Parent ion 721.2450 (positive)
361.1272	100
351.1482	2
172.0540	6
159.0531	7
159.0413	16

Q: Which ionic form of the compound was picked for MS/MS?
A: [2M+H]+
Q: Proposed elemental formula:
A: C18H15F3N4O
Q: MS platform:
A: Bruker timsTOF Pro 2
Q: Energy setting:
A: stepped 20/40/60 eV
Q: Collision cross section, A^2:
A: 245.5
